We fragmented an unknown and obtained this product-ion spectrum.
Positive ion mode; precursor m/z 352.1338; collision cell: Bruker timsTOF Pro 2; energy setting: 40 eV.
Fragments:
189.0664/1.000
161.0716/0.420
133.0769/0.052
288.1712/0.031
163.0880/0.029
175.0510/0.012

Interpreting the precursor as [M+H]+ gives M = 352.1338 - 1.0073, i.e. 351.1265 Da.
formula_candidates=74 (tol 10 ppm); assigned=C16H21N3O4S; error=+3.5 ppm; rdbe=8
Fragment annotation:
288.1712 C16H22N3O2+, loss of sulfur dioxide (O2S)
189.0664 C10H9N2O2+, loss of C6H13NO2S
161.0716 C9H9N2O+, loss of C7H13NO3S
133.0769 C8H9N2+, loss of C8H13NO4S
Substructure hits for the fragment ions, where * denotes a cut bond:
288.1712 *CCCC(C*)CNC(=O)c1ccc2oc(N(C)C)nc2c1
189.0664 *C(=O)c1ccc2oc(N(C)C)nc2c1
161.0716 *c1ccc2oc(N(C)C)nc2c1
Structure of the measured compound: 2-(dimethylamino)-N-[(1,1-dioxo-1lambda6-thian-3-yl)methyl]-1,3-benzoxazole-5-carboxamide, C16H21N3O4S, CN(C)c1nc2cc(C(=O)NCC3CCCS(=O)(=O)C3)ccc2o1.
Caveat: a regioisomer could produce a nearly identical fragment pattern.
